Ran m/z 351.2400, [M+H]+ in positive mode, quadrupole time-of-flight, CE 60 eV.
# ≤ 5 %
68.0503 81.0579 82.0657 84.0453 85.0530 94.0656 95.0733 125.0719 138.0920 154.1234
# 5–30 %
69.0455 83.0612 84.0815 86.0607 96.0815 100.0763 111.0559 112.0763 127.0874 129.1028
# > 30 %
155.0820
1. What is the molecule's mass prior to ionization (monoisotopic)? 350.2318
2. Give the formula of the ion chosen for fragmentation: C18H31N4O3+
3. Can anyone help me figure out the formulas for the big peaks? 155.0820 C7H11N2O2+, 112.0763 C6H10NO+, 100.0763 C5H10NO+
4. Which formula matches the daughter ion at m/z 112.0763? C6H10NO+
5. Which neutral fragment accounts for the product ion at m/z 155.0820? C11H20N2O
6. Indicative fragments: 100.0763 = methylene-morpholinium
7. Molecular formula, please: C18H30N4O3
8. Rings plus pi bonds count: 6
9. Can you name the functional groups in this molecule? tertiary amine; urea; morpholine; pyrrolidine
10. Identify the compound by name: N-[2-(3,5-dimethyl-1,2-oxazol-4-yl)propyl]-2-methyl-4-(morpholin-4-yl)pyrrolidine-1-carboxamide
11. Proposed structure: Cc1noc(C)c1C(C)CNC(=O)N1CC(N2CCOCC2)CC1C
